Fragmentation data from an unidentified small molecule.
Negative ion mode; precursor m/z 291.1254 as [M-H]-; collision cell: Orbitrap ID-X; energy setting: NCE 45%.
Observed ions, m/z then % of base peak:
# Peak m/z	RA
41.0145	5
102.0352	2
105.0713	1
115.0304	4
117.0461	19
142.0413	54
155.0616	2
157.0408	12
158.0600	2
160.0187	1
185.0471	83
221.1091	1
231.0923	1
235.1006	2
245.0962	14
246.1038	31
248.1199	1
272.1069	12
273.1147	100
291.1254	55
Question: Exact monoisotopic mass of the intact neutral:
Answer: 292.1324
Question: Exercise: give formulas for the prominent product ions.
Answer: 273.1147 C17H13N4-, 185.0471 C9H5N4O-, 142.0413 C8H4N3-
Question: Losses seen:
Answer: H2O (water) to 273.1147
Question: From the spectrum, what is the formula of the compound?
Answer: C17H16N4O
Question: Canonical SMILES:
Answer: Cc1cc(C)cc(C(=O)Nc2ccccc2-c2ncn[nH]2)c1
